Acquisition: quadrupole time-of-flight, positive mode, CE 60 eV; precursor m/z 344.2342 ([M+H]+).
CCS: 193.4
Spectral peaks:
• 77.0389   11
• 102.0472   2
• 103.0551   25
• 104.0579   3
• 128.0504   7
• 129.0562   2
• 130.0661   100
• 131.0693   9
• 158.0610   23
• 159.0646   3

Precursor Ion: C20H30N3O2+
Formula: C20H29N3O2
Smiles: Cn1ccc2c(C(=O)N3CCN(CC(O)C(C)(C)C)CC3)cccc21
